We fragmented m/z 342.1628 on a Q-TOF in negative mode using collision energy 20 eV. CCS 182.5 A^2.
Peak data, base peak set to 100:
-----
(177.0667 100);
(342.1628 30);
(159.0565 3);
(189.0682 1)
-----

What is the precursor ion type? [M-H]-. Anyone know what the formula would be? C19H22FN3O2. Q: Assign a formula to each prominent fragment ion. 177.0667 C9H9N2O2-. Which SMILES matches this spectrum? CN(C)C(CNC(=O)CNC(=O)c1ccccc1)c1cccc(F)c1. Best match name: N-[2-(dimethylamino)-2-(3-fluorophenyl)ethyl]-2-(phenylformamido)acetamide.
